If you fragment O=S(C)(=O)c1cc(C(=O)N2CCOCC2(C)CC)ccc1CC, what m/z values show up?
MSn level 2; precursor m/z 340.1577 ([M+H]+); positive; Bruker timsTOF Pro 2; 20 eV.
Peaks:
112.112 (3.1)[C7H14N+] 211.043 (22.1)[C10H11O3S+] 217.061 (6.8) 254.085 (100.0)[C12H16NO3S+] 255.069 (15.9)[C12H15O4S+] 256.079 (8.1)[C15H14NOS+] 272.096 (15.8)[C12H18NO4S+] 340.158 (37.3)[C17H26NO4S+]
